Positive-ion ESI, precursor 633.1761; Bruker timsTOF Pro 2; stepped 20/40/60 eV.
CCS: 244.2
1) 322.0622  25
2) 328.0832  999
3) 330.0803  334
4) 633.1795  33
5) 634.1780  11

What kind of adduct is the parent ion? [2M+Na]+
Molecular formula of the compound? C15H16ClN3O2
